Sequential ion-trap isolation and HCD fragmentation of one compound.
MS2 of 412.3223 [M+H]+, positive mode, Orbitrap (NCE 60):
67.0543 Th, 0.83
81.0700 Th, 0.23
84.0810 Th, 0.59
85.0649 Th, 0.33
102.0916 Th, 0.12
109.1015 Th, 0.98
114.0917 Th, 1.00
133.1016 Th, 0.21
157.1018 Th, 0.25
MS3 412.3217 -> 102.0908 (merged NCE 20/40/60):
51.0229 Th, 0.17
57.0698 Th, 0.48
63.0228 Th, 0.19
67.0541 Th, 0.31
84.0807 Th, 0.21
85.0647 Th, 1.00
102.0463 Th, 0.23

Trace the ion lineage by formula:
C27H42NO2+ -(C22H30O)-> C5H12NO+
formula	C27H41NO2
class	Lipids and lipid-like molecules > Steroids and steroid derivatives
smiles	CC1=C2CC3C(CC=C4CC(O)CCC43C)C2CCC12OC1CC(C)CNC1C2C
name	Cyclopamine
